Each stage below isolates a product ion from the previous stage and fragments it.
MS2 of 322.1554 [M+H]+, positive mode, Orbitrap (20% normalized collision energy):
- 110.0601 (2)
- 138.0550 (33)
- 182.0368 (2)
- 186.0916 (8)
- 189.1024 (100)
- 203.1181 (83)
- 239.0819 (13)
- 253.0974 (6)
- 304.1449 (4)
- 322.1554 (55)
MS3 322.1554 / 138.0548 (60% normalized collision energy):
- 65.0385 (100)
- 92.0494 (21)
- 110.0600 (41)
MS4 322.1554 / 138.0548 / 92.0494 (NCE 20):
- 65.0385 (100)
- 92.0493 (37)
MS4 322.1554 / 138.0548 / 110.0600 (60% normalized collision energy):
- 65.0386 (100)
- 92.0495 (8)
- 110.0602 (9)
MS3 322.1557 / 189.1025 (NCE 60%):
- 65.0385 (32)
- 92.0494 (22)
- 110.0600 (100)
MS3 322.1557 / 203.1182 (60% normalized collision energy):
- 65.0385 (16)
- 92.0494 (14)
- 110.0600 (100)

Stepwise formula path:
C19H20N3O2+, minus C8H7NO gives C11H13N2O+
C19H20N3O2+, minus C7H5NO gives C12H15N2O+
Assigned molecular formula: C19H19N3O2. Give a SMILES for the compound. Cc1ccc(C(=O)N2CCCCC2c2nc3ccccc3o2)nc1.
